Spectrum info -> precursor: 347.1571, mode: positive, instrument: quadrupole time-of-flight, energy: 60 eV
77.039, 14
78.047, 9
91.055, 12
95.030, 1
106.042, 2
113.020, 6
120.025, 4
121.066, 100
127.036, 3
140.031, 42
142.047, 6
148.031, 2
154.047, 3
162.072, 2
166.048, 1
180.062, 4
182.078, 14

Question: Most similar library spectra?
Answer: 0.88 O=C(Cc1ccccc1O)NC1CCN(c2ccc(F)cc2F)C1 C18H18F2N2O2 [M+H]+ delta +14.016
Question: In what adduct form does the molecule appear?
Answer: [M+H]+
Question: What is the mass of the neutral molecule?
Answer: 346.1493
Question: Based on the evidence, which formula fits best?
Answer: C19H20F2N2O2
Question: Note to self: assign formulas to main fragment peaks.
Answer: 182.078 C10H10F2N+; 140.031 C7H4F2N+; 77.039 C6H5+
Question: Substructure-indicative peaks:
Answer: 77.039 = phenyl
Question: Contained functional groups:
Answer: amide, methoxy, aniline nitrogen, benzene ring, pyrrolidine, aryl fluoride
Question: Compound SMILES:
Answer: COc1ccc(CC(=O)NC2CCN(c3ccc(F)cc3F)C2)cc1
